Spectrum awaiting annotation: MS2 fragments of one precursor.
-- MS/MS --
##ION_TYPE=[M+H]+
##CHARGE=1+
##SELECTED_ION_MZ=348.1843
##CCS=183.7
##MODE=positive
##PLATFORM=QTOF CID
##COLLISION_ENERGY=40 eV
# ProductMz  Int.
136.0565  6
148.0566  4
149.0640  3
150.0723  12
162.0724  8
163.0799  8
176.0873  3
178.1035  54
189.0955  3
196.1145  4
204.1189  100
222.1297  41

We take [M+H]+, so the intact neutral weighs 348.1843 - 1.0073 = 347.1770 Da.
Of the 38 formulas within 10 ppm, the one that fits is C17H22FN5O2 (+3.7 ppm, RDBE 9).
Consistent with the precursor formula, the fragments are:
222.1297 C13H17FNO+, loss of C4H6N4O
204.1189 C13H15FN+, loss of C4H8N4O2
178.1035 C11H13FN+, loss of C6H10N4O2
163.0799 C10H10FN+, loss of C7H13N4O2
162.0724 C10H9FN+, loss of C7H14N4O2
150.0723 C9H9FN+, loss of C8H14N4O2
136.0565 C8H7FN+, loss of C9H16N4O2
Annotation: C1CC(O)CCN1c1ccc(F)cc1C(C)NC(=O)Nc1cn[nH]c1, C17H22FN5O2
